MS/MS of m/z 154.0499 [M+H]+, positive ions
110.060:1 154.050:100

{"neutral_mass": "153.0426", "candidate_formulas": "C7H7NO3 (+0.2 ppm), C5H9F2NS (+1.6 ppm)", "formula": "C7H7NO3", "smiles": "Cn1ccc(C(=O)O)cc1=O", "name": "1-methyl-2-oxo-1,2-dihydropyridine-4-carboxylic acid", "instrument": "Orbitrap ID-X", "collision_energy": "NCE 20%"}
